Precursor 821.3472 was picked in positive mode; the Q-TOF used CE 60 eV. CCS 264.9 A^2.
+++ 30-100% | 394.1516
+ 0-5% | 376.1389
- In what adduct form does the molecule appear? [2M+H]+
- Formula: C20H22N6O4
- Can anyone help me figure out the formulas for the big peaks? 394.1516 C20H20N5O4+
- Which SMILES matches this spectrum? CC1(c2cccc(C(=O)NCC3CCn4ncc(C(N)=O)c4C3)c2)NC(=O)NC1=O
